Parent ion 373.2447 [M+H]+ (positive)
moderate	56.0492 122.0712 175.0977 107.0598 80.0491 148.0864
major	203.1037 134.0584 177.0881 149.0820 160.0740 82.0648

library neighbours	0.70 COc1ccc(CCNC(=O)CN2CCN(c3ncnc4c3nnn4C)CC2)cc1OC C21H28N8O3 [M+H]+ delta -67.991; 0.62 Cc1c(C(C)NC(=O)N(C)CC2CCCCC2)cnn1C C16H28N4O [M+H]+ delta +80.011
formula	C18H28N8O
fragments	203.1037 C9H11N6+, 177.0881 C7H9N6+, 148.0864 C8H10N3+, 122.0712 C6H8N3+, 107.0598 C6H7N2+, 82.0648 C5H8N+, 80.0491 C5H6N+, 56.0492 C3H6N+
smiles	CC1CCC(NC(=O)CN2CCN(c3ncnc4c3nnn4C)CC2)CC1
instrument	Orbitrap ID-X
collision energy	NCE 60%
